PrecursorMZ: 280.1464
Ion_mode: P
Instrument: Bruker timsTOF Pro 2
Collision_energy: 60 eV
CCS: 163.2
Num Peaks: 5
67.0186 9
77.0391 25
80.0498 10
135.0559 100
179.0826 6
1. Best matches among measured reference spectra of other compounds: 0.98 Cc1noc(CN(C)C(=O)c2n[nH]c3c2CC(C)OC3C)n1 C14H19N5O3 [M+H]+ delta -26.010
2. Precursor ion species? [M+H]+
3. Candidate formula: C14H18FN3O2
4. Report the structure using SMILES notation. CC1Cc2c(C(=O)N3CCC=C(F)C3)n[nH]c2C(C)O1
5. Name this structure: rac-1-[(5R,7S)-5,7-dimethyl-1H,4H,5H,7H-pyrano[3,4-c]pyrazole-3-carbonyl]-5-fluoro-1,2,3,6-tetrahydropyridine
